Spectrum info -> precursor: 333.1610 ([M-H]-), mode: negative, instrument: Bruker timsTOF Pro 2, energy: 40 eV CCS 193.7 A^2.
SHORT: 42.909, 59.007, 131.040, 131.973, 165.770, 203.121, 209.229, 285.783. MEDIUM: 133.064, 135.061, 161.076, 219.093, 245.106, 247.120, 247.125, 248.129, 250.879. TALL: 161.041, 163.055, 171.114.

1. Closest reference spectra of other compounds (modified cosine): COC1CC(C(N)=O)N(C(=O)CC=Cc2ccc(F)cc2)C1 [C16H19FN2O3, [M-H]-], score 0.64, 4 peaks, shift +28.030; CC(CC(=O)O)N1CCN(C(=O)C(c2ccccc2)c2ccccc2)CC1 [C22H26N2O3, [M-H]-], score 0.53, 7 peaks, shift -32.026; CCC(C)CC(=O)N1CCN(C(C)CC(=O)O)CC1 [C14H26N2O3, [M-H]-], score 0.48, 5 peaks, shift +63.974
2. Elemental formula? C18H23FN2O3
3. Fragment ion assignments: 247.125 C14H16FN2O-; 171.114 C8H15N2O2-; 161.041 C10H6FO-; 135.061 C9H8F-
4. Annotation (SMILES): CC(CC(=O)O)N1CCN(C(=O)C2CCc3cc(F)ccc32)CC1
